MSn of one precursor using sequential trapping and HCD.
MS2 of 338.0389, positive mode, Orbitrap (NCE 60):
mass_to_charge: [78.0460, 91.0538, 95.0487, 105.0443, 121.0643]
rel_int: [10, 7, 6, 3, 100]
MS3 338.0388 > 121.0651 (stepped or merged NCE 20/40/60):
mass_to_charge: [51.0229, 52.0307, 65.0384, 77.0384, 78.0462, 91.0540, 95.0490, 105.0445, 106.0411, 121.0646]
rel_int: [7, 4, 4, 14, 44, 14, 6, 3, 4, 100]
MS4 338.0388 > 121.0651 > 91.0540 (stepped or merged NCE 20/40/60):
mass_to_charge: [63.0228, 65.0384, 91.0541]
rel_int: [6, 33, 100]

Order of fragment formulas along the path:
C15H17BrNO3+ -(C7H8BrNO2)-> C8H9O+ -(CH2O)-> C7H7+
ADDUCT	[M+H]+
FORMULA	C15H16BrNO3
SMILES	CCOc1cc(OCc2ccc(OC)cc2)ncc1Br
